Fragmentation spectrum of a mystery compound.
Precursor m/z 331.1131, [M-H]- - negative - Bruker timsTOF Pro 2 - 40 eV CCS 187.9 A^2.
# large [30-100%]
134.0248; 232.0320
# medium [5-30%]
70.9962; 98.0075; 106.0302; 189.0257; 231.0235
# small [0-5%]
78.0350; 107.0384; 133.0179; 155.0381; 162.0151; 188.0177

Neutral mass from [M-H]-: 331.1131 + 1.0073 = 332.1204 Da.
There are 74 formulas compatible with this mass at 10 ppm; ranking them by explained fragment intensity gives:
C17H20N2O3S +2.7 ppm, 100%
C12H21ClN6OS +5.3 ppm, 99%
C10H20N8OS2 +0.7 ppm, 97%
Consensus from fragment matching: C17H20N2O3S (+2.7 ppm error, RDBE 9).
So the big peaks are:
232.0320 C11H8N2O2S-, loss of C6H11O
231.0235 C11H7N2O2S-, loss of C6H12O
188.0177 C10H6NOS-, loss of C7H13NO2
155.0381 C10H5NO-, loss of C7H14NO2S
134.0248 C7H4NO2-, loss of C10H15NOS
107.0384 C6H5NO-, loss of C11H14NO2S
106.0302 C6H4NO-, loss of C11H15NO2S
98.0075 C4H4NS-, loss of C13H15NO3
78.0350 C5H4N-, loss of C12H15NO3S
Portions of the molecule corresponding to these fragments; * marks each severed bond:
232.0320 *Oc1ccc(NC(=O)c2scnc2C)cc1
231.0235 *Oc1ccc(NC(=O)c2scnc2C)cc1
134.0248 *Oc1ccc(NC(*)=O)cc1
107.0384 *Nc1ccc(O*)cc1
Conclusion: N-{4-[(2-hydroxycyclohexyl)oxy]phenyl}-4-methyl-1,3-thiazole-5-carboxamide, C17H20N2O3S, Cc1ncsc1C(=O)Nc1ccc(OC2CCCCC2O)cc1.
